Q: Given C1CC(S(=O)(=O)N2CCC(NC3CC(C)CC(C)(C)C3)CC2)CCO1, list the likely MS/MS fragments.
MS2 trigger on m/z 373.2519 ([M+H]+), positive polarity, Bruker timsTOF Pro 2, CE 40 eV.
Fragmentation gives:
83.0867;0.36(C6H11+) 84.0820;0.46(C5H10N+) 96.0817;0.58(C6H10N+)
98.0976;0.39(C6H12N+) 129.0489;0.37(C5H9N2S+) 168.1390;1.00
249.1278;0.59 373.2538;0.55(C19H37N2O3S+)
CCS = 189.9
